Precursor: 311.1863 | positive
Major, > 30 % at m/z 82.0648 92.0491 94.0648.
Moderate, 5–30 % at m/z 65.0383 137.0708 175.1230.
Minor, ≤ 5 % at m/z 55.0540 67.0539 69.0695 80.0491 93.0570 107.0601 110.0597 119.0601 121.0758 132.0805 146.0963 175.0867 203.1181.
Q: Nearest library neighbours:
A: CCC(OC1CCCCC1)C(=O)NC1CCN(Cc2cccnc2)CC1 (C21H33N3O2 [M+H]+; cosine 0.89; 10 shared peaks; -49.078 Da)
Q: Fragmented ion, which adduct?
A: [M+H]+
Q: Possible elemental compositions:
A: C14H27FO6 (-0.5 ppm), C10H26N6O3S (+1.0 ppm), C18H22N4O (-1.1 ppm), C15H31FOS2 (-3.3 ppm), C11H19FN10 (+3.9 ppm); 12 CHNOPSFCl formulas within 5 ppm
Q: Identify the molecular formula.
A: C18H22N4O
Q: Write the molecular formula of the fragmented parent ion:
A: C18H23N4O+
Q: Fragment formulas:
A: 175.1230 C11H15N2+; 94.0648 C6H8N+; 92.0491 C6H6N+; 82.0648 C5H8N+; 65.0383 C5H5+
Q: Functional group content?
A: tertiary amine, pyridine, piperidine
Q: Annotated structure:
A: O=c1ccc(C2CC2)nn1C1CCN(Cc2cccnc2)CC1
Q: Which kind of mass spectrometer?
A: Orbitrap ID-X
Q: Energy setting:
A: NCE 60
